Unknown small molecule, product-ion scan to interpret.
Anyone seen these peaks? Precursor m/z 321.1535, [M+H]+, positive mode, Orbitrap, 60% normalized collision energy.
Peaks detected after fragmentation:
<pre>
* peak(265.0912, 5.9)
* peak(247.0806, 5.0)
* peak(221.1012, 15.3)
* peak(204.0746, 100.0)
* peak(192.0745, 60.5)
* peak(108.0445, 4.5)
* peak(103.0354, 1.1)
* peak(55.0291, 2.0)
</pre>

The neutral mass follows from [M+H]+ as 321.1535 - 1.0073 = 320.1462 Da.
Taking C13H19F3N4O2 from the 17 candidates at 5 ppm (+0.7 ppm error, RDBE 5).
Subformula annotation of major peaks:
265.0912 C9H12F3N4O2+, loss of butene (C4H8)
247.0806 C9H10F3N4O+, loss of C4H10O
221.1012 C8H12F3N4+, loss of a Boc group, as isobutene + CO2 (C5H8O2)
204.0746 C8H9F3N3+, loss of C5H11NO2
192.0745 C7H9F3N3+, loss of C6H11NO2
Fragments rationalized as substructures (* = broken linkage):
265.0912 *OC(=O)NCc1nnc2n1CC(C(F)(F)F)CC2
247.0806 *C(=O)NCc1nnc2n1CC(C(F)(F)F)CC2
221.1012 *NCc1nnc2n1CC(C(F)(F)F)CC2
204.0746 *Cc1nnc2n1CC(C(F)(F)F)CC2
Final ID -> CC(C)(C)OC(=O)NCc1nnc2n1CC(C(F)(F)F)CC2 | C13H19F3N4O2
